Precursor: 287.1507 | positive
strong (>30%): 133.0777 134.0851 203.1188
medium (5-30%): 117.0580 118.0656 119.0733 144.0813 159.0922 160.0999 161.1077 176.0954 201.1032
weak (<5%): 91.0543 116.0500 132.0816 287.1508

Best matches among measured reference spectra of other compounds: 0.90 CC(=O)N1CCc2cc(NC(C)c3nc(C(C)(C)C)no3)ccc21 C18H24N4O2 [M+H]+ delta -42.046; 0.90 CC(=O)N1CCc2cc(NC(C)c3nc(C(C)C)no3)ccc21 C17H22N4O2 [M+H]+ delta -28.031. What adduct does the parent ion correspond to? [M+H]+. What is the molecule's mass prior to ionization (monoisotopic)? 286.1430. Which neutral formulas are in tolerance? C15H18N4O2 (+1.6 ppm), C10H18F4N4O (+6.1 ppm), C11H24ClFN2O3 (-8.8 ppm); 23 CHNOPSFCl formulas within 10 ppm. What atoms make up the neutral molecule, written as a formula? C15H18N4O2. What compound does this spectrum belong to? 1-(5-{[1-(3-methyl-1,2,4-oxadiazol-5-yl)ethyl]amino}-2,3-dihydro-1H-indol-1-yl)ethan-1-one. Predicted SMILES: C(C)(=O)N1CCc2cc(NC(C)c3nc(C)no3)ccc21. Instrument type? Bruker timsTOF Pro 2. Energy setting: stepped 20/40/60 eV. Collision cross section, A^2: 174.3.
